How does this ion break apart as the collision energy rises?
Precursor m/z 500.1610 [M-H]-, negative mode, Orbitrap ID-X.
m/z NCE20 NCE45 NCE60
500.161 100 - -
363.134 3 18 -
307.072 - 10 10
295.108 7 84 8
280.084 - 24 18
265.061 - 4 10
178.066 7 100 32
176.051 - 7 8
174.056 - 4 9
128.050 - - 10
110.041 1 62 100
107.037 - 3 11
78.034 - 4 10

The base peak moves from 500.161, C28H23FN3O5-, at the lowest energy to 110.041, C6H5FN-, at the highest.
{"formula": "C28H24FN3O5", "smiles": "c1cc(F)ccc1NC(=O)C1(C(=O)Nc2ccc(Oc3ccnc4cc(OC)c(OC)cc34)cc2)CC1", "name": "Cabozantinib"}
